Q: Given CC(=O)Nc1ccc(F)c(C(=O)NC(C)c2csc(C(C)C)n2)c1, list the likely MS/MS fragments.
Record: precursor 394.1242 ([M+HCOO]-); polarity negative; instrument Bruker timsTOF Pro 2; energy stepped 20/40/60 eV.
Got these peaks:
mass_to_charge <- c(110.041, 132.045, 152.052, 348.119)
abundance <- c(15, 25, 50, 100)
assignment <- c("C6H5FN-", "C8H6NO-", "C8H7FNO-", "C17H19FN3O2S-")
